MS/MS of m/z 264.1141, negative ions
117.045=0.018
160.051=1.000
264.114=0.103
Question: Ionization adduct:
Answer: [M-H]-
Question: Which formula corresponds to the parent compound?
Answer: C16H15N3O
Question: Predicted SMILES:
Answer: O=c1[nH]c(NCCc2ccccc2)nc2ccccc12
Question: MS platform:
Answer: Bruker timsTOF Pro 2
Question: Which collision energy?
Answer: 20 eV
Question: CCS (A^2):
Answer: 237.1
